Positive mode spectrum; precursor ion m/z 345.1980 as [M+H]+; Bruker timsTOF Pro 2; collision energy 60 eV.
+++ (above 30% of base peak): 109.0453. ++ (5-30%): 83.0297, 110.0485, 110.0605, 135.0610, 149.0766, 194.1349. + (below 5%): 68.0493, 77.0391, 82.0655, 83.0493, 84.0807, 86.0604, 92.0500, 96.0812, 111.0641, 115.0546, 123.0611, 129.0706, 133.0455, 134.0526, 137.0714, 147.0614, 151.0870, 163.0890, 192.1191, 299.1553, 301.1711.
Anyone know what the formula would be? C20H25FN2O2. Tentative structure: Cc1noc(C)c1CCC(=O)N1CCC(Cc2ccc(F)cc2)CC1.
